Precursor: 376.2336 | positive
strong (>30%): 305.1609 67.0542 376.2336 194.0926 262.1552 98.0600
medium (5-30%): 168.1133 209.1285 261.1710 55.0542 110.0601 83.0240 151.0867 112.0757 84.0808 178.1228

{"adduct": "[M+H]+", "neutral_mass": "375.2270", "formula": "C19H29N5O3", "fragments": "305.1609 C15H21N4O3+; 262.1552 C14H20N3O2+; 194.0926 C9H12N3O2+; 98.0600 C5H8NO+; 67.0542 C5H7+", "smiles": "Cc1noc(C2CCN(C(=O)C3CCN(C(=O)N4CCCC4)CC3)CC2)n1", "instrument": "Orbitrap ID-X", "collision_energy": "stepped or merged NCE 20/30/60"}
